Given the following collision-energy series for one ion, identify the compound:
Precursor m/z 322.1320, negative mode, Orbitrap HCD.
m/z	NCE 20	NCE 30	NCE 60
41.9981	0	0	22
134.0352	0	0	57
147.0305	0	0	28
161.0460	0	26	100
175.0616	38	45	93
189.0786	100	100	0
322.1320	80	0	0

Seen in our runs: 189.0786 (C9H9N4O-) tops the low-energy scan, 161.0460 (C7H5N4O-) tops the high-energy scan.
Anyone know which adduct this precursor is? [M-H]-. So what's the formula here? C17H17N5O2. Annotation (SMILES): O=C(Cn1cnc2nc3n(c2c1=O)CCC3)NCc1ccccc1. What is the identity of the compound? N-benzyl-2-(4-oxo-4,6,7,8-tetrahydro-3H-pyrrolo[2,1-f]purin-3-yl)acetamide.
